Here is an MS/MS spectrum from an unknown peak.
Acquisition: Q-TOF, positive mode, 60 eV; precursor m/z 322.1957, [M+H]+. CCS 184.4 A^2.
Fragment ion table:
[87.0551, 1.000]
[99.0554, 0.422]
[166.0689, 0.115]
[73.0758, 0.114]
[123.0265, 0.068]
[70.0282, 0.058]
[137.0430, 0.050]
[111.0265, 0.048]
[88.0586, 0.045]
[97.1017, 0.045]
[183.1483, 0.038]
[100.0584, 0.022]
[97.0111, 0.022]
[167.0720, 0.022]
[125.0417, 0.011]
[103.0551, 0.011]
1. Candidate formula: C17H27N3OS
2. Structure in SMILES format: CC1CCC(NC(=O)NCCN2CCc3sccc3C2)CC1
